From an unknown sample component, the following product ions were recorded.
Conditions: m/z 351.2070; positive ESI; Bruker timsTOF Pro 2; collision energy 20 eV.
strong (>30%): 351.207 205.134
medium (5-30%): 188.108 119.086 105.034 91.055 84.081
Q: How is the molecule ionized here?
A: [M+H]+
Q: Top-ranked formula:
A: C22H26N2O2
Q: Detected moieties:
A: amide; benzene ring; piperidine
Q: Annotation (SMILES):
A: c1cccc(C(CC)C(=O)NC2CCN(C(=O)c3ccccc3)CC2)c1
Q: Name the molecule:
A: N-(1-benzoylpiperidin-4-yl)-2-phenylbutanamide
